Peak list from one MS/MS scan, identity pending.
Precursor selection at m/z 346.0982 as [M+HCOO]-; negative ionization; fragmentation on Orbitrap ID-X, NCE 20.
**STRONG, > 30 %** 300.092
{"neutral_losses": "CH2O2 (formic acid from the adduct) to 300.092", "formula": "C14H15N5OS", "rdbe": "10", "smiles": "CC(C)CC(=O)Nc1cccc(-c2nn3cnnc3s2)c1", "name": "3-methyl-N-[3-([1,2,4]triazolo[3,4-b][1,3,4]thiadiazol-6-yl)phenyl]butanamide"}
